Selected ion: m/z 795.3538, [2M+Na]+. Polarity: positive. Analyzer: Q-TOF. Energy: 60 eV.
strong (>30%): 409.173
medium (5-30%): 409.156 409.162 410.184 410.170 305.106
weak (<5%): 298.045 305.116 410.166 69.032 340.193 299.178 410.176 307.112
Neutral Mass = 386.1817
Formula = C19H25F3N2O3
Precursor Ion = C38H50F6N4NaO6+
Fragments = 69.032 C2H6NaO+
Smiles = FC(F)(F)C1(O)CCCN(C(=O)c2ccnc(OC3CCCCC3)c2)CC1
